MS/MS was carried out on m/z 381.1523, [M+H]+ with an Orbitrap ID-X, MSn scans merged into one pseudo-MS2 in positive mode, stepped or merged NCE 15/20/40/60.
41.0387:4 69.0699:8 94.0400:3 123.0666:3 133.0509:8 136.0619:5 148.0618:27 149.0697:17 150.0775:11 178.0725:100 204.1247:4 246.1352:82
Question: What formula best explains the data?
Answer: C15H20N6O6
Question: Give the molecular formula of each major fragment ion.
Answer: 246.1352 C12H16N5O+, 178.0725 C7H8N5O+, 148.0618 C6H6N5+
Question: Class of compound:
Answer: Purine nucleosides
Question: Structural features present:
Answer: alcohol; nitro; imidazole; pyrimidine
Question: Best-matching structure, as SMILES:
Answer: O=[N+]([O-])OCC1OC(n2cnc3c(NC4CCCC4)ncnc32)C(O)C1O
Question: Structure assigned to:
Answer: Trabodenoson
